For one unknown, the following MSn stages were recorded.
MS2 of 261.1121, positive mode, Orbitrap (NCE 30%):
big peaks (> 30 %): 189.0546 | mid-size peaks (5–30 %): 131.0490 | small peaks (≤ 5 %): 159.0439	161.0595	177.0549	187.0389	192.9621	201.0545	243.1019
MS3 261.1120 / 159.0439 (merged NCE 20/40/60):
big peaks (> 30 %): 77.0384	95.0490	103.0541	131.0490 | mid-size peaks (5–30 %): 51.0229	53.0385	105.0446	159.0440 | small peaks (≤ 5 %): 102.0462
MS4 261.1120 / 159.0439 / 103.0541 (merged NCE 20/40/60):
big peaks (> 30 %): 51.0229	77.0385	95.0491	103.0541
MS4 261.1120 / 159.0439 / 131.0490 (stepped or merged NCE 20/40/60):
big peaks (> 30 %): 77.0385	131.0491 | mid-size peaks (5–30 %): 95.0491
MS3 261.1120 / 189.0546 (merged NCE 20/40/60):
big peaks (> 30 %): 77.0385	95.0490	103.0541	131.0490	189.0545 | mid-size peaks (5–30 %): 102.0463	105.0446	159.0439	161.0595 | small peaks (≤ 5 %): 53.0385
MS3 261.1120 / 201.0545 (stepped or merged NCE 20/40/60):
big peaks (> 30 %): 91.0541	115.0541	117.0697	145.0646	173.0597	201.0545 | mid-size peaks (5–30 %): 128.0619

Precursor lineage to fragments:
C15H17O4+, minus C5H10O2 gives C10H7O2+, minus C2O2 gives C8H7+
C15H17O4+, minus C5H10O2 gives C10H7O2+, minus CO gives C9H7O+
C15H17O4+, minus C4H8O gives C11H9O3+
C15H17O4+, minus C3H8O gives C12H9O3+
1. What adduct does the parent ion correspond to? [M+H]+
2. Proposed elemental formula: C15H16O4
3. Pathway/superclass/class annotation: Shikimates and Phenylpropanoids > Coumarins
4. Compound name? Isomeranzin
5. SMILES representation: COc1ccc2ccc(=O)oc2c1CC(=O)C(C)C
6. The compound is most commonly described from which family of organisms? Rutaceae
